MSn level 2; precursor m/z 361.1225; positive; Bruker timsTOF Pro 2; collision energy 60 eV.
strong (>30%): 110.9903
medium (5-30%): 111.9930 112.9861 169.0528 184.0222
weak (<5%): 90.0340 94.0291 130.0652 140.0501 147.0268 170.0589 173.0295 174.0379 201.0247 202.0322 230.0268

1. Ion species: [M+H]+
2. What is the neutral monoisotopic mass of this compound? 360.1144
3. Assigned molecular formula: C18H20N2O4S
4. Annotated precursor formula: C18H21N2O4S+
5. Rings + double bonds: 10
6. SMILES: COCC1CN(C(=O)c2cccc(NC(=O)c3cccs3)c2)CCO1
7. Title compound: N-{3-[2-(methoxymethyl)morpholine-4-carbonyl]phenyl}thiophene-2-carboxamide
